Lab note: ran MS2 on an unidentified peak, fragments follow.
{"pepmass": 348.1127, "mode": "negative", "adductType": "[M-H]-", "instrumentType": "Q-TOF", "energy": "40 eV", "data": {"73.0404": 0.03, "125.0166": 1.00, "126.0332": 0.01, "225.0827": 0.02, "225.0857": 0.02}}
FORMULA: C17H20ClN3O3
GROUPS: amide, urea, benzene ring, furan, aryl chloride
SMILES: CC(Cc1cccc(Cl)c1)NC(=O)CNC(=O)NCc1ccco1
NAME: N-[1-(3-chlorophenyl)propan-2-yl]-2-({[(furan-2-yl)methyl]carbamoyl}amino)acetamide
